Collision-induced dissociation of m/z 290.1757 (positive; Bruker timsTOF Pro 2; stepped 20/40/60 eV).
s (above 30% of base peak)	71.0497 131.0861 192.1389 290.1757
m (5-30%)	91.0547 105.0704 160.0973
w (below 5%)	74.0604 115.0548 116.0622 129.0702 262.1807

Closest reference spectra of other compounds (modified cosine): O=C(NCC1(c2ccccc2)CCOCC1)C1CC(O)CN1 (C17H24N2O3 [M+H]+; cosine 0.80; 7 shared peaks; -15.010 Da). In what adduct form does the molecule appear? [M+H]+. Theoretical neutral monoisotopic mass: 289.1678. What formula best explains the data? C17H23NO3. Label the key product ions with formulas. 192.1389 C12H18NO+; 160.0973 C7H14NO3+; 131.0861 C10H11+; 129.0702 C10H9+; 116.0622 C9H8+; 105.0704 C8H9+; 91.0547 C7H7+; 71.0497 C4H7O+. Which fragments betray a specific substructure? 91.0547 = benzyl/tropylium. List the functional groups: amide; benzene ring; morpholine. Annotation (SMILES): O=C(C1CCCO1)N1CCOC(CCc2ccccc2)C1.
